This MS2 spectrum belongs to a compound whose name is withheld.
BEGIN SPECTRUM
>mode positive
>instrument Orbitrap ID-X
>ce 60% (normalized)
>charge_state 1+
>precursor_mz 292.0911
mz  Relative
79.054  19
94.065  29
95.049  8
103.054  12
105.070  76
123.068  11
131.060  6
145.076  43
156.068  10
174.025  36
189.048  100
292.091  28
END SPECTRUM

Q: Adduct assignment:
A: [M+H-2H2O]+
Q: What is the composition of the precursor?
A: C17H14N3S+
Q: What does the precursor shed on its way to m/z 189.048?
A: C7H5N
Q: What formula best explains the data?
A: C17H17N3O2S
Q: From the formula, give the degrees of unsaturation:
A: 11
Q: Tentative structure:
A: c1ccccc1-c1nc(C(=O)NCC(O)c2cccn2C)cs1
